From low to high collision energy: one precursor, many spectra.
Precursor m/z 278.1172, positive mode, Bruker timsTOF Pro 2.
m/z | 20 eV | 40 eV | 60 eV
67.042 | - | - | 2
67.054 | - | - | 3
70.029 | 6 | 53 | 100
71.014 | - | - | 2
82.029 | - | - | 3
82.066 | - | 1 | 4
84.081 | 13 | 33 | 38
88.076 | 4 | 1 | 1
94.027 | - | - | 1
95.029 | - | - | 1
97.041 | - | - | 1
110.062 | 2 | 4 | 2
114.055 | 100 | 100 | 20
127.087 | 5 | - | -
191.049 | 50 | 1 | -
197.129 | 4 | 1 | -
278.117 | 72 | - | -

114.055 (C5H8NO2+) is most intense at low collision energy but is overtaken by 70.029 (C3H4NO+) at high collision energy.
{"adduct": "[M+H]+", "fragments": "191.049 C6H11N2O3S+, 114.055 C5H8NO2+, 84.081 C5H10N+, 70.029 C3H4NO+", "formula": "C10H19N3O4S", "smiles": "NS(=O)(=O)C1CCCN(C(=O)N2CCOCC2)C1"}
